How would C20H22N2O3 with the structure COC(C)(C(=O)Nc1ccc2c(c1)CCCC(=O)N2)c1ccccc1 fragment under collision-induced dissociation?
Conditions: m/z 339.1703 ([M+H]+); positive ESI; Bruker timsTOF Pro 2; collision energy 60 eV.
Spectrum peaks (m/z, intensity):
strong (>30%): 103.0549 [C8H7+]
medium (5-30%): 77.0395 [C6H5+] 115.0548 [C9H7+] 130.0657 [C9H8N+] 131.0725 [C9H9N+] 132.0798 [C9H10N+] 143.0731 [C10H9N+] 159.0925 [C10H11N2+] 195.0926 [C13H11N2+] 245.1085 [C17H13N2+] 261.1395 [C18H17N2+]
weak (<5%): 106.0657 [C7H8N+] 117.0576 [C8H7N+] 118.0658 [C8H8N+] 142.0656 [C10H8N+] 158.0841 [C10H10N2+] 208.1020 [C14H12N2+] 209.1079 [C14H13N2+] 223.1237 [C15H15N2+]
